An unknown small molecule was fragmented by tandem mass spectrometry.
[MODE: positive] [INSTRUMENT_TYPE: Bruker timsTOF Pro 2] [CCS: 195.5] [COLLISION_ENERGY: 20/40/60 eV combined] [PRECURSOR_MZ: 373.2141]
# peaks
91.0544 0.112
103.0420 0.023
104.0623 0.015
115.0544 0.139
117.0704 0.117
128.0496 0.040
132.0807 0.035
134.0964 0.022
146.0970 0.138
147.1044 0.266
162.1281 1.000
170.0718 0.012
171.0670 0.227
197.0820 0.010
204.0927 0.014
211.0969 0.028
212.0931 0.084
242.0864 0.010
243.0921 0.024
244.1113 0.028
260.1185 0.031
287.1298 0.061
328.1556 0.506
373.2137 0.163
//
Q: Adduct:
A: [M+H]+
Q: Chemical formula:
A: C22H24N6
Q: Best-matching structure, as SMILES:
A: CC(Nc1cc(-c2ccccc2)nc2ncnn12)C(c1ccccc1)N(C)C
